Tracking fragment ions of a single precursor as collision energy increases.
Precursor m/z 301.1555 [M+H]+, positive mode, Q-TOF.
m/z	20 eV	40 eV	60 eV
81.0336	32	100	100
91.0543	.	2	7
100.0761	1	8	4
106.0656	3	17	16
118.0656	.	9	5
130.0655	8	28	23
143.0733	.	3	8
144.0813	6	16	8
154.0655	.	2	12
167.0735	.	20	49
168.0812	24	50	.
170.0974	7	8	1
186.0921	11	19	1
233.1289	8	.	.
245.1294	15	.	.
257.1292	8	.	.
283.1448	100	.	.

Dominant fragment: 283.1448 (C17H19N2O2+) at low energy, 81.0336 (C5H5O+) at high energy.
1. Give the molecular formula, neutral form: C17H20N2O3
2. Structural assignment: O=C(CN(Cc1ccco1)c1ccccc1)N1CCOCC1
